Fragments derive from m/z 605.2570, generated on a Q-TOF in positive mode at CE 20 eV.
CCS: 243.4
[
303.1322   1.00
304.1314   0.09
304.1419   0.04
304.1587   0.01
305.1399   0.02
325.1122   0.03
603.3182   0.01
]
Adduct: [2M+H]+
Formula: C14H17F3N2O2
